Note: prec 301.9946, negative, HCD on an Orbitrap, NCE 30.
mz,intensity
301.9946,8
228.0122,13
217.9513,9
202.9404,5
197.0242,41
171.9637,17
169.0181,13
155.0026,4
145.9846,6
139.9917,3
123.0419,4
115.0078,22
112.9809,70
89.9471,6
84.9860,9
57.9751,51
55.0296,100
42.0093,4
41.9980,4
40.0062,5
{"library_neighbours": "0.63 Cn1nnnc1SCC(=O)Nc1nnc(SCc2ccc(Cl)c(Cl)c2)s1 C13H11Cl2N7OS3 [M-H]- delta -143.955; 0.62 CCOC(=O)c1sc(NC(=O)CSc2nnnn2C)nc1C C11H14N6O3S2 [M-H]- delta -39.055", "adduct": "[M-H]-", "formula": "C7H9N7OS3", "precursor_ion": "C7H8N7OS3-", "name": "N-[5-(methylsulfanyl)-1,3,4-thiadiazol-2-yl]-2-[(1-methyl-1H-tetrazol-5-yl)sulfanyl]acetamide", "smiles": "CSc1nnc(NC(=O)CSc2nnnn2C)s1"}
